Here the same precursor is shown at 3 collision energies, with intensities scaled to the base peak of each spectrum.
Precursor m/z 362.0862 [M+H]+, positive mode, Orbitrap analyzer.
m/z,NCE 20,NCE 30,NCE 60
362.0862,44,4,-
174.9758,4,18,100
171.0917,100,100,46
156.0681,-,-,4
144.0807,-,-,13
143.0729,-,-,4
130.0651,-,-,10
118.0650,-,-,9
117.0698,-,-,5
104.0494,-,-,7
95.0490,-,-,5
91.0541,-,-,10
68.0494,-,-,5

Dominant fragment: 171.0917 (C11H11N2+) at low energy, 174.9758 (C7H2ClF2O+) at high energy.
Fragments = 174.9758 C7H2ClF2O+, 171.0917 C11H11N2+
Formula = C18H14ClF2N3O
Smiles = O=C(NCCc1ccn(-c2ccccc2)n1)c1cc(F)c(F)cc1Cl
